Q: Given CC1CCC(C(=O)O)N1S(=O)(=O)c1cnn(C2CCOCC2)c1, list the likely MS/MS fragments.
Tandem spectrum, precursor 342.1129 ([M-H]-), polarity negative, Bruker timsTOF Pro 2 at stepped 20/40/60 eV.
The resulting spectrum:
peak(93.0450, 2)
peak(151.0879, 100)
peak(214.0643, 2)
peak(215.0498, 85)
peak(260.1410, 6)
peak(342.1123, 100)
